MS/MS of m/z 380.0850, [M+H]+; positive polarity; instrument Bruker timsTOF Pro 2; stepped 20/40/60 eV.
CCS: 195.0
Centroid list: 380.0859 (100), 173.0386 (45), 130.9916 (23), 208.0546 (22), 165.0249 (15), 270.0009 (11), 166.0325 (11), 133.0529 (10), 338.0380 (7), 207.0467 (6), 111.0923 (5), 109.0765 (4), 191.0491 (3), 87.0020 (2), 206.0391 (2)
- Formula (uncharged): C15H17N5O3S2
- SMILES: COc1cccc(-c2nsc(NS(=O)(=O)c3cn(C(C)C)cn3)n2)c1
- Identify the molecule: N-[3-(3-methoxyphenyl)-1,2,4-thiadiazol-5-yl]-1-(propan-2-yl)-1H-imidazole-4-sulfonamide
